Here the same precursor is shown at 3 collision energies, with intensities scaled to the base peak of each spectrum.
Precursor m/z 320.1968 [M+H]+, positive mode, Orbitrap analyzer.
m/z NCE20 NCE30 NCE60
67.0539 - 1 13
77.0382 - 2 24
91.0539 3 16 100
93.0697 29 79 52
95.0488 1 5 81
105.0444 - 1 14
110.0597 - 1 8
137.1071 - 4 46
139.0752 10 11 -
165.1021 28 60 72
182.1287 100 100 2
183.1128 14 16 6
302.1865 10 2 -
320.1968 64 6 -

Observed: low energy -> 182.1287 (C9H16N3O+) base peak; high energy -> 91.0539 (C7H7+) base peak.
1. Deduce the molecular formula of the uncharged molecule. C17H25N3O3
2. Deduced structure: CCc1n[nH]c(=O)c(CNC(=O)C2CC23CCOCC3)c1CC
